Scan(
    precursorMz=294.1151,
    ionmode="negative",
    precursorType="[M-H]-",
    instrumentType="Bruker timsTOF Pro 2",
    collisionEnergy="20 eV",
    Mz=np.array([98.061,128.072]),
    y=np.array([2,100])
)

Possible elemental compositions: C15H18FNO4 (+1.3 ppm), C10H19ClFN5O2 (+4.2 ppm), C13H23F2NS2 (-5.5 ppm), C8H15F2N7O3 (+6.5 ppm), C8H21N7OS2 (-8.6 ppm); 27 CHNOPSFCl formulas within 10 ppm. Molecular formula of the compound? C15H18FNO4. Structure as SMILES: O=C(NCC(C(=O)O)c1ccc(F)cc1)C1CCOCC1. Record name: 2-(4-fluorophenyl)-3-[(oxan-4-yl)formamido]propanoic acid.
